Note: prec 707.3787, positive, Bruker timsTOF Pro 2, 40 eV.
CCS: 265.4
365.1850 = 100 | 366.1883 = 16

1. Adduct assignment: [2M+Na]+
2. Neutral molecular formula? C20H26N2O3
3. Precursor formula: C40H52N4NaO6+
